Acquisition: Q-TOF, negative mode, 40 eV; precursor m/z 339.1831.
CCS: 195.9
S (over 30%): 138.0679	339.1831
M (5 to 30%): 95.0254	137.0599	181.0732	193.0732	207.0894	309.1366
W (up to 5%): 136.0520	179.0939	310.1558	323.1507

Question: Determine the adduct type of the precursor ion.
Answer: [M-H]-
Question: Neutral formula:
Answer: C19H24N4O2
Question: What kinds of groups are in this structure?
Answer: amide; phenol; aniline nitrogen; benzene ring; pyrrolidine; pyrimidine
Question: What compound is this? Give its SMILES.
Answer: CCc1ccc(C2CCN(C(=O)c3cc(O)nc(N(C)C)n3)C2)cc1
